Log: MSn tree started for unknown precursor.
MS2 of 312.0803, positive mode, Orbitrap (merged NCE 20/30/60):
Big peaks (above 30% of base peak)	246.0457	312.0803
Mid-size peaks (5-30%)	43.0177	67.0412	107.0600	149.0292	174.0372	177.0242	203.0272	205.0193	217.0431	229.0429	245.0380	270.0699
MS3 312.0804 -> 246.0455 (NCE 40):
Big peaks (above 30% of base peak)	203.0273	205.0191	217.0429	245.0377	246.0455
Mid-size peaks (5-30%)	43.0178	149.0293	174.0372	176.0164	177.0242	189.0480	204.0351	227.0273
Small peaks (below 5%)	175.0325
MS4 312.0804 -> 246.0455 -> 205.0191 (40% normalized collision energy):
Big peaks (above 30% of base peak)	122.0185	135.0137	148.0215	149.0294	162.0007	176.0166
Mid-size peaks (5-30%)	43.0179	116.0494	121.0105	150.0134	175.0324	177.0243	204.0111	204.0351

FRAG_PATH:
C16H14N3O2S+ -(C4H4N)-> C12H10N2O2S+ -(C2H3N)-> C10H7NO2S+
- Ion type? [M+H]+
- Top-ranked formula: C16H13N3O2S
- Molecular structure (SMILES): Cc1ccc(-c2csc3nc(C)n(-n4cccc4)c(=O)c23)o1
- Identified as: 2-methyl-5-(5-methyl-2-furanyl)-3-(1-pyrrolyl)-4-thieno[2,3-d]pyrimidinone
